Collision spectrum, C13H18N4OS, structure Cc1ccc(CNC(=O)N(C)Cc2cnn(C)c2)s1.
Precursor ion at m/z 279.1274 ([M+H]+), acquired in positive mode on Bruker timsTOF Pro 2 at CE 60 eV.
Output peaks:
m/z 95.0609 100% / 111.0266 96% / 78.0467 27% / 77.0389 27% / 83.0607 15% / 67.0548 7% / 85.0114 6% / 68.0504 5% / 124.0872 3% / 70.9953 3% / 65.0385 2%
CCS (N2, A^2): 238.1
